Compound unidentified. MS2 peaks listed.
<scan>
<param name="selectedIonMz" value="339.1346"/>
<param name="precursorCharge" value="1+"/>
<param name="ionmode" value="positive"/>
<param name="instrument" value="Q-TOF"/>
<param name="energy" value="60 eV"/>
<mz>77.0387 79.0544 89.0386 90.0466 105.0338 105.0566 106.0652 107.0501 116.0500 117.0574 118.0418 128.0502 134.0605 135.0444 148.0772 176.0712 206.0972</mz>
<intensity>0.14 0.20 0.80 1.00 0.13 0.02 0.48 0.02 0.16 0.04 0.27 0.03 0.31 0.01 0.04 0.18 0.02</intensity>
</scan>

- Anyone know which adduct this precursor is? [M+H]+
- Monoisotopic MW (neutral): 338.1267
- The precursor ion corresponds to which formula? C19H19N2O4+
- Mass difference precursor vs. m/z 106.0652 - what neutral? C12H11NO4
- Diagnostic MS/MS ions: 105.0338 = benzoyl; 77.0387 = phenyl
- Predicted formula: C19H18N2O4
- Structural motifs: carboxylic acid, amide, benzene ring
- Please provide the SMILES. CC(=O)NCc1ccc(C(=O)N2CCc3cc(C(=O)O)ccc32)cc1
- Name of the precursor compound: 1-[4-(acetamidomethyl)benzoyl]-2,3-dihydro-1H-indole-5-carboxylic acid
